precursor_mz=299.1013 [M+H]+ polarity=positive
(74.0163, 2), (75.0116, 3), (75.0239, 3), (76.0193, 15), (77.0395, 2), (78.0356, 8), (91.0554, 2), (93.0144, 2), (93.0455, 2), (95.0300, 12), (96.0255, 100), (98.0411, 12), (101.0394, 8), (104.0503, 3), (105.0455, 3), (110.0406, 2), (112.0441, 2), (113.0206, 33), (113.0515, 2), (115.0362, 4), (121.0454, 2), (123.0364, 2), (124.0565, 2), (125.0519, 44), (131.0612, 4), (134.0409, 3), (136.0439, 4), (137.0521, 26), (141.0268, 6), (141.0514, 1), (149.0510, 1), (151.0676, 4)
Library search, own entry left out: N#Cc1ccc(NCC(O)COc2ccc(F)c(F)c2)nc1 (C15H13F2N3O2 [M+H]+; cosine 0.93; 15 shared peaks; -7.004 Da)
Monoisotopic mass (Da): 298.0929
Possible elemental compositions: C9H11FN8O3 (+0.7 ppm), C14H13F3N2O2 (+3.7 ppm), C12H18N4OS2 (+6.1 ppm), C17H12F2N2O (+7.6 ppm), C17H10N6 (-9.0 ppm); 47 CHNOPSFCl formulas within 10 ppm
Elemental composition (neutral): C14H13F3N2O2
Which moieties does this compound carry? alcohol, benzene ring, pyridine, aryl fluoride
Identify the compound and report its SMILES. n1c(F)cccc1NCC(O)COc1ccc(F)c(F)c1
Which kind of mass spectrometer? Bruker timsTOF Pro 2
Energy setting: 60 eV
CCS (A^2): 166.8
